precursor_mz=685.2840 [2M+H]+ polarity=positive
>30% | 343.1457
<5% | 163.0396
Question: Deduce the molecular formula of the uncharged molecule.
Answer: C19H19FN2O3
Question: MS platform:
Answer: Bruker timsTOF Pro 2
Question: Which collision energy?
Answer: 20 eV
Question: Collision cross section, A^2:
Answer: 251.9
